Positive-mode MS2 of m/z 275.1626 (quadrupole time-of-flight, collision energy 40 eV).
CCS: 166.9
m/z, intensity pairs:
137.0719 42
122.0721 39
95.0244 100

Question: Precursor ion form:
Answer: [M+H]+
Question: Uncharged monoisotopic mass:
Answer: 274.1542
Question: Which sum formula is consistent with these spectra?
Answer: C13H18N6O
Question: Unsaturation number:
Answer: 8
Question: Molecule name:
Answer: 1-propyl-N-{5H,6H,7H,8H-[1,2,4]triazolo[1,5-a]pyridin-8-yl}-1H-pyrazole-5-carboxamide
Question: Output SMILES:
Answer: CCCn1nccc1C(=O)NC1CCCn2ncnc21
